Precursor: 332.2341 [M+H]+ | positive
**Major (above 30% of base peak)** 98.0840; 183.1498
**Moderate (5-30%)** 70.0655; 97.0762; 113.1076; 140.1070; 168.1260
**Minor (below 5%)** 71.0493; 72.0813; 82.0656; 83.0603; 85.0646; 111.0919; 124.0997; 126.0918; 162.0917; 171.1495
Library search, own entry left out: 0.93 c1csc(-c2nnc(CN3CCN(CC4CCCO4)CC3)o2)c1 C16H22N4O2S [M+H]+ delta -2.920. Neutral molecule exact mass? 331.2260. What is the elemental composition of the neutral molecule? C19H29N3O2. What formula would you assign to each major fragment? 183.1498 C10H19N2O+; 113.1076 C6H13N2+; 98.0840 C5H10N2+. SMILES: Cc1ccccc1NC(=O)CCN1CCN(CC2CCCO2)CC1. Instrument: Bruker timsTOF Pro 2. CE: 40 eV. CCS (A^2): 189.7.
